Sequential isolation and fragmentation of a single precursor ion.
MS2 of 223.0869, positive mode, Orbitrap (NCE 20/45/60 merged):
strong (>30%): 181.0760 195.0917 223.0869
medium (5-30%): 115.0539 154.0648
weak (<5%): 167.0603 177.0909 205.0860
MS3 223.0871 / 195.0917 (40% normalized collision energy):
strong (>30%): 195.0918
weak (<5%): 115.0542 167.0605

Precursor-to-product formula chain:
C14H11N2O+, minus CO gives C13H11N2+
Adduct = [M+H-H2O]+
Formula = C14H12N2O2
Class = Harmala alkaloids
Smiles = O=C(O)CCc1nccc2c1[nH]c1ccccc12
Name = 3-(9H-pyrido(3,4-b)indol-1-yl)propanoic acid
Reported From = Picrasma quassioides, Eurycoma longifolia and others
